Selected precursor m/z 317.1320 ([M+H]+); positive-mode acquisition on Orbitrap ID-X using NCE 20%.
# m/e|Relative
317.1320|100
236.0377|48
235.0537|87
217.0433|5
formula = C17H20N2O2S
smiles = COc1ccccc1-c1nc(C(=O)NC2CCCCC2)cs1
